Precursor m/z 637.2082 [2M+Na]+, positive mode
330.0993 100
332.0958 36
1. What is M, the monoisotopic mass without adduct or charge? 307.1088
2. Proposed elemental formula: C15H18ClN3O2
3. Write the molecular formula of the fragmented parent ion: C30H36Cl2N6NaO4+
4. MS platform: Bruker timsTOF Pro 2
5. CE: 40 eV
6. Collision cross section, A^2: 237.5
